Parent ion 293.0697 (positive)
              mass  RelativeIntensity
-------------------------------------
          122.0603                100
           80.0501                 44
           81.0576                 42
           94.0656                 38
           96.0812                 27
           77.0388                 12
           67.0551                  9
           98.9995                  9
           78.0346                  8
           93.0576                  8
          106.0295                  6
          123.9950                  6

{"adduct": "[M+H]+", "candidate_formulas": "C14H13ClN2O3 (+3.3 ppm), C9H19ClF2N2S2 (-7.5 ppm), C9H10F6N2O2 (-7.6 ppm), C11H17ClN2O3S (-8.3 ppm); 58 CHNOPSFCl formulas within 10 ppm", "formula": "C14H13ClN2O3", "groups": "carboxylic acid, amide, benzene ring, aryl chloride", "smiles": "Cc1ccc(C(=O)Nc2ccc(Cl)c(C(=O)O)c2)n1C", "instrument": "Bruker timsTOF Pro 2", "collision_energy": "60 eV", "ccs": "228.2"}
